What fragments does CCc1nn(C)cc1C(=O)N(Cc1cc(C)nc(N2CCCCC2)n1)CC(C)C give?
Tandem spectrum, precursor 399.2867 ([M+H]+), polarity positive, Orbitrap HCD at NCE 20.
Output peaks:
137.0704 (36, C7H9N2O+), 262.2149 (19), 289.2028 (4, C16H25N4O+), 399.2864 (100, C22H35N6O+)
